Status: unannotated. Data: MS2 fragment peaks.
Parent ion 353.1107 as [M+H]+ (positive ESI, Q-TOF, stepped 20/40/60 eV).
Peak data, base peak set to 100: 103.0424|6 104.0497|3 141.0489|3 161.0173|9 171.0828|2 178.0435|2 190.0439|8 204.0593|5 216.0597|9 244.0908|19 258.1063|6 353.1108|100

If [M+H]+ is correct, the neutral compound is 353.1107 - 1.0073 = 352.1034 Da.
Even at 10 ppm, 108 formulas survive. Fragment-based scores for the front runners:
C17H15F3N2O3 -0.2 ppm, 100%
C13H14F2N8S +1.1 ppm, 100%
C15H20N4O2S2 +1.9 ppm, 100%
The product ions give C15H20N4O2S2 and C17H15F3N2O3 the same support; formula: C15H20N4O2S2 (+1.9 ppm, RDBE 8).
MS2 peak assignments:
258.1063 C14H16N3S+, loss of CH5NO2S
244.0908 C13H14N3S+, loss of C2H7NO2S
216.0597 C11H10N3S+, loss of C4H11NO2S
204.0593 C10H10N3S+, loss of C5H11NO2S
190.0439 C9H8N3S+, loss of C6H13NO2S
161.0173 C8H5N2S+, loss of C7H16N2O2S
For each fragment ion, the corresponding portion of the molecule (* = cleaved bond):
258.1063 *CC1CCCN(c2nnc(-c3ccccc3)s2)C1
244.0908 *C1CCCN(c2nnc(-c3ccccc3)s2)C1
161.0173 *c1nnc(-c2ccccc2)s1
The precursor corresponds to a C15H20N4O2S2 species with structure C1CCN(c2nnc(-c3ccccc3)s2)CC1CNS(C)(=O)=O.
